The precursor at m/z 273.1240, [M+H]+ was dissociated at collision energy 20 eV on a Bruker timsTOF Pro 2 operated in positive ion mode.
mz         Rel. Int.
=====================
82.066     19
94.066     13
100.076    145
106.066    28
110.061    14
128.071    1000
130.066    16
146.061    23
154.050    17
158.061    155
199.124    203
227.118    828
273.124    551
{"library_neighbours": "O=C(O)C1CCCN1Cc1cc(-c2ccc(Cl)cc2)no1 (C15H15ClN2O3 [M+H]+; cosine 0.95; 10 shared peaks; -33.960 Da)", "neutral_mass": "272.1161", "candidate_formulas": "C12H17FN2O4 (-1.9 ppm), C15H16N2O3 (+2.3 ppm), C13H18F2N2S (+3.1 ppm), C14H21ClO3 (-4.4 ppm), C10H17ClN6O (+5.5 ppm); 27 CHNOPSFCl formulas within 10 ppm", "formula": "C15H16N2O3", "precursor_ion": "C15H17N2O3+", "neutral_losses": "CH2O2 (formic acid (or H2O + CO)) to 227.118", "smiles": "O=C(O)C1CCCN1Cc1cc(-c2ccccc2)no1"}
